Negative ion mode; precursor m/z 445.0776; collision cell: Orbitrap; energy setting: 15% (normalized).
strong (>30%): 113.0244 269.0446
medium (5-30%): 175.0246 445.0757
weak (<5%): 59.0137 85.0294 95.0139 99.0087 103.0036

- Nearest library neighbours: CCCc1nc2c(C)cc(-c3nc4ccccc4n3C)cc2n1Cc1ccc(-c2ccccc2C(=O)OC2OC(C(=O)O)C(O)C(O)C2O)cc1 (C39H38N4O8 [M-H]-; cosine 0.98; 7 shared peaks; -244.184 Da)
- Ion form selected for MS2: [M-H]-
- What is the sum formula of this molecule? C21H18O11
- Marker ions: 175.0246 = glucuronate minus water, 113.0244 = hexuronic-acid or hexose ring fragment
- Chemical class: Flavonoid glycosides
- Assign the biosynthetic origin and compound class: Shikimates and Phenylpropanoids; Flavonoids; Flavones
- Structure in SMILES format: O=C(O)C1OC(Oc2cc3oc(-c4ccccc4)cc(=O)c3c(O)c2O)C(O)C(O)C1O
- Title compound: Baicalin
- In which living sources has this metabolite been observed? Scutellaria baicalensis, Scutellaria lateriflora and 22 more
